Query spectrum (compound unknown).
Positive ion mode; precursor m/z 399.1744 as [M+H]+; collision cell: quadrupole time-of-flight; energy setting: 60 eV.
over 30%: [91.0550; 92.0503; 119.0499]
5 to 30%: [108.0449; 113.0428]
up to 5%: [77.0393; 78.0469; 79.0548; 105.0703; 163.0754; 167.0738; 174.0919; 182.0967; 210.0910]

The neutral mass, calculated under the [M+H]+ assumption, is 399.1744 - 1.0073 = 398.1671 Da.
Only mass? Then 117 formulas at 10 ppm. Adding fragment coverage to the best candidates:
C15H26N8OS2 +0.1 ppm, 100%
C12H22ClF3N10 +0.4 ppm, 100%
C22H26N2O3S +1.8 ppm, 100%
C14H22N8O6 +2.2 ppm, 100%
Fragment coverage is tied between C22H26N2O3S and C14H22N8O6; the assignment is C22H26N2O3S (+1.8 ppm, RDBE 11).
Identify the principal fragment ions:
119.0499 C8H7O+, loss of C14H20N2O2S
108.0449 C6H6NO+, loss of C16H21NO2S
92.0503 C6H6N+, loss of C16H21NO3S
91.0550 C7H7+, loss of C15H20N2O3S
78.0469 C6H6+, loss of C16H21N2O3S
77.0393 C6H5+, loss of C16H22N2O3S; phenyl
These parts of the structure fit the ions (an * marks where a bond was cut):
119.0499 *C(=O)c1ccc(C)cc1
91.0550 *c1ccc(C)cc1
78.0469 *c1ccccc1
77.0393 *c1ccccc1
Structure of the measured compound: 4-(4-methylbenzoyl)-9-(phenylimino)-1-oxa-9lambda6-thia-4-azaspiro[5.5]undecan-9-one, C22H26N2O3S, Cc1ccc(C(=O)N2CCOC3(CCS(=O)(=Nc4ccccc4)CC3)C2)cc1.
